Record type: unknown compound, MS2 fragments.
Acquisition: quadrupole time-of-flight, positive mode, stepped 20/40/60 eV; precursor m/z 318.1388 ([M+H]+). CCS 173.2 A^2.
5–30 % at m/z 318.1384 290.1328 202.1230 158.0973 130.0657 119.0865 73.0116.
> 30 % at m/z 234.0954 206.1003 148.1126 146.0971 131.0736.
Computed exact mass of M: 317.1310. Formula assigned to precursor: C15H20N5OS+. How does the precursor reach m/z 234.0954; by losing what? C2H4N4. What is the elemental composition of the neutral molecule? C15H19N5OS. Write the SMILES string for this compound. Cc1cc(C)c(N2CCC(Sc3nnnn3C)C2=O)c(C)c1.
